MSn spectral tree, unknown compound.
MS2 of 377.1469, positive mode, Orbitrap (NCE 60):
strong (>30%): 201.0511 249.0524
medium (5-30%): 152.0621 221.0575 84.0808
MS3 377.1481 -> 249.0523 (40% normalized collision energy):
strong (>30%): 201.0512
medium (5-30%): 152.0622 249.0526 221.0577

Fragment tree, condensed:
C20H20F3N2O2+ -(C6H12N2O)-> C14H8F3O+
Q: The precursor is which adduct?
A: [M+H]+
Q: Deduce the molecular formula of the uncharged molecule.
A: C20H19F3N2O2
Q: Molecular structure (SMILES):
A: O=C(NC1CCCCNC1=O)c1ccccc1-c1ccc(C(F)(F)F)cc1
